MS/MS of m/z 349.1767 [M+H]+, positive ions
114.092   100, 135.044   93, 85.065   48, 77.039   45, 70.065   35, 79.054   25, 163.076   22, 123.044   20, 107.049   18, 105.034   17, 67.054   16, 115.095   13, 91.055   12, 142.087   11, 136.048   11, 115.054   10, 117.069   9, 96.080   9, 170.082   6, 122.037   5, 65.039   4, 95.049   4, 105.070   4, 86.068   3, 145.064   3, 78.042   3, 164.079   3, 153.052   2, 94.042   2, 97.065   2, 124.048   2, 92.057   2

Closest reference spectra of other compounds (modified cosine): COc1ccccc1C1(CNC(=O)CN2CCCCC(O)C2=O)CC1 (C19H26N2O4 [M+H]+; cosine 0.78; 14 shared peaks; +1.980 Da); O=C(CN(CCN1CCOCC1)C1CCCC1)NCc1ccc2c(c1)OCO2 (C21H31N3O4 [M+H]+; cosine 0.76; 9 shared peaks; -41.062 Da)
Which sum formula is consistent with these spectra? C18H24N2O5
Give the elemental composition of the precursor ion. C18H25N2O5+
Exercise: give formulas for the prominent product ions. 135.044 C8H7O2+, 114.092 C6H12NO+, 85.065 C5H9O+
How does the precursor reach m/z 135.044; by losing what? C10H18N2O3
Diagnostic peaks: 91.055 = benzyl/tropylium; 77.039 = phenyl
What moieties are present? amide; lactam; alcohol; benzene ring
Molecular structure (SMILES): O=C(CN1CCCCC(O)C1=O)NCc1cccc2c1OCCCO2
Instrument: Bruker timsTOF Pro 2
Energy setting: 60 eV
CCS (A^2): 181.0
